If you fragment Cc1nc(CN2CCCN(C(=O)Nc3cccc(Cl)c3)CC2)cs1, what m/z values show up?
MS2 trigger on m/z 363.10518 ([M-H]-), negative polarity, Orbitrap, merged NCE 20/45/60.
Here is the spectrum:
strong [>30%] | 363.10519
medium [5-30%] | 56.97993	69.98763	98.00647	126.01096	151.99021	169.07980	210.10631
weak [<5%] | 41.99812	74.00640
